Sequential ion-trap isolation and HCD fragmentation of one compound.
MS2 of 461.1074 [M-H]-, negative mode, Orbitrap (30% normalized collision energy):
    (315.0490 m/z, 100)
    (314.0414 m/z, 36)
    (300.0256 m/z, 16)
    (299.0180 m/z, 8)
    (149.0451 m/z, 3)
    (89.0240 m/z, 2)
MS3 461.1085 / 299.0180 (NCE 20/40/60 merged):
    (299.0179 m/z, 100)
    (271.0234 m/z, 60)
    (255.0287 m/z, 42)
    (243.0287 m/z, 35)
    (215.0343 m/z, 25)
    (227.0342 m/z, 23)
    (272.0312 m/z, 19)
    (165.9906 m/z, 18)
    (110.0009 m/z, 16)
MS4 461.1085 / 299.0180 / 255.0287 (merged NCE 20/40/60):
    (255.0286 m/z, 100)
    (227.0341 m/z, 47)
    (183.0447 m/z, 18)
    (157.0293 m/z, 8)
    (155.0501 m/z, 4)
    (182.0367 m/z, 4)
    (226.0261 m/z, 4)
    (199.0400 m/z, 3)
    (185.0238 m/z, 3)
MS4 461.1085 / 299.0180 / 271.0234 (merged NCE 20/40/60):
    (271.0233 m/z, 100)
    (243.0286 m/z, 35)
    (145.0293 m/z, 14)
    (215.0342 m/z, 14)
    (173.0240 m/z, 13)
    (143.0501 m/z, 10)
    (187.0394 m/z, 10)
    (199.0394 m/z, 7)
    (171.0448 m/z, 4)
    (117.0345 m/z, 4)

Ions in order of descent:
C22H21O11-, minus C7H14O4 gives C15H7O7-, minus CO2 gives C14H7O5-
C22H21O11-, minus C7H14O4 gives C15H7O7-, minus CO gives C14H7O6-
Formula: C22H22O11
Smiles: COc1cc(O)c2c(=O)c(OC3OC(C)C(O)C(O)C3O)c(-c3ccc(O)cc3)oc2c1O
